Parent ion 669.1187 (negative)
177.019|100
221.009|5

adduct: [2M-H]-
formula: C16H14FNO4S
instrument: Bruker timsTOF Pro 2
collision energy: 60 eV
ccs: 239.8
